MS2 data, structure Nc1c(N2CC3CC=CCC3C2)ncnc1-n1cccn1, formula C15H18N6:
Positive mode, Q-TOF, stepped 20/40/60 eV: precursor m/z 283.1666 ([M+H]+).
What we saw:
DOMINANT: [283.167 [C15H19N6+]]
INTERMEDIATE: [189.089 [C8H9N6+] 186.078 [C9H8N5+] 172.062 [C8H6N5+] 162.078 [C7H8N5+] 136.063]
MINOR: [135.067 [C6H7N4+] 212.094 [C11H10N5+] 108.056 79.054 [C6H7+] 91.054 [C7H7+] 119.036 [C5H3N4+] 145.052 [C7H5N4+] 77.039 [C6H5+] 161.079 229.120 [C11H13N6+]]
